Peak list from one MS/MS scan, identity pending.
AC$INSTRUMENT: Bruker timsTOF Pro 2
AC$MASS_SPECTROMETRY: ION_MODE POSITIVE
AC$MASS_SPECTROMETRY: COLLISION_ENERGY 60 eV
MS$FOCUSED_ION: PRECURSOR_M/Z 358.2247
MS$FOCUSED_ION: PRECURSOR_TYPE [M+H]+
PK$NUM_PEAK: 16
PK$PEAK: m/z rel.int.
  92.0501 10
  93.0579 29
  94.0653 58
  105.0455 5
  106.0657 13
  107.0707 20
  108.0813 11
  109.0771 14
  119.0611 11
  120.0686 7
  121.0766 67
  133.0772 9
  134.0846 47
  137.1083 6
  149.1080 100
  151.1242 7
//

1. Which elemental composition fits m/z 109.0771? C6H9N2+
2. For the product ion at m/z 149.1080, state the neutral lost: C10H15N3O2
3. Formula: C19H27N5O2
4. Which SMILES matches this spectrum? c1(C)cc(NC(=O)C2CCN(Cc3ccc(N(C)CC)nc3)CC2)no1
5. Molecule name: 1-({6-[ethyl(methyl)amino]pyridin-3-yl}methyl)-N-(5-methyl-1,2-oxazol-3-yl)piperidine-4-carboxamide
